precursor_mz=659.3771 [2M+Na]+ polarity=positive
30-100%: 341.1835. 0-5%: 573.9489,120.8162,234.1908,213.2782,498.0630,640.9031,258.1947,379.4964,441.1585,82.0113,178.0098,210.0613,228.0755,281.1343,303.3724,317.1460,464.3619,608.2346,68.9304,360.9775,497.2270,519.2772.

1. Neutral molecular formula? C18H26N2O3
2. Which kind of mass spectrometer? Bruker timsTOF Pro 2
3. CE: 60 eV
4. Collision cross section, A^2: 262.3
